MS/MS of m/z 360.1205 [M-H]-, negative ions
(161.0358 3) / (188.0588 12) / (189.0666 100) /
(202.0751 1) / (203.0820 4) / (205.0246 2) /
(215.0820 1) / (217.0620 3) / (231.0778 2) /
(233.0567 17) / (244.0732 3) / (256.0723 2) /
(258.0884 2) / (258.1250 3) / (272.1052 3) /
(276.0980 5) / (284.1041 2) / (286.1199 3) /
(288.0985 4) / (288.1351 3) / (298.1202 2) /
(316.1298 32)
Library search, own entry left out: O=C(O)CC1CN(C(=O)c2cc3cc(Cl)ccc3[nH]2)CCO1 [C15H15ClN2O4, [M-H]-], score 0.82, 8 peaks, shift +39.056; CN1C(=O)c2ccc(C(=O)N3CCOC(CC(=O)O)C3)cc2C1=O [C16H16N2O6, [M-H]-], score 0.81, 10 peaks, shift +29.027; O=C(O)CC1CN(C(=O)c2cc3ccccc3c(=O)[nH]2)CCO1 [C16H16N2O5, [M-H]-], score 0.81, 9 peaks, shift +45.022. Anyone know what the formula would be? C17H19N3O6. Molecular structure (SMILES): CCn1c(=O)[nH]c2cc(C(=O)N3CCOC(CC(=O)O)C3)ccc2c1=O. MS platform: Bruker timsTOF Pro 2. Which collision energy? 40 eV. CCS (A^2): 182.1.
